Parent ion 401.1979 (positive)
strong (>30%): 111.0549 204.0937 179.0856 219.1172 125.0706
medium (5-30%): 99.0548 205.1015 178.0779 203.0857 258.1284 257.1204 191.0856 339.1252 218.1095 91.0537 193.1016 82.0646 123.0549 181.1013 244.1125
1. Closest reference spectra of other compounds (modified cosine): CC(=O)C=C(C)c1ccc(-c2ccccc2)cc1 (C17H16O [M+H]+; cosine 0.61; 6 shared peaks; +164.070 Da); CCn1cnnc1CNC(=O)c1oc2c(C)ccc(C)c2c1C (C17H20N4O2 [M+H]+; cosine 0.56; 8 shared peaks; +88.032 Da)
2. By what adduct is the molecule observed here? [M+H]+
3. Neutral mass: 400.1899
4. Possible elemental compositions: C24H24N4O2 (+1.7 ppm), C24H32OS2 (+2.9 ppm), C14H30F2N6OS2 (+3.9 ppm); 47 CHNOPSFCl formulas within 5 ppm
5. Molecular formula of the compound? C24H24N4O2
6. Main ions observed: 258.1284 C19H16N+, 219.1172 C17H15+, 205.1015 C16H13+, 204.0937 C16H12+, 203.0857 C16H11+, 179.0856 C14H11+, 178.0779 C14H10+, 99.0548 C4H7N2O+
7. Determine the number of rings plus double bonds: 15
8. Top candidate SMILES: Cc1[nH]nc2c1C(c1cc(CO)cc(-c3ccccc3)c1)(C(C)C)C(C#N)=C(N)O2
9. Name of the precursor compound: SHIN1
10. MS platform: Orbitrap ID-X
11. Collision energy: 60% (normalized)
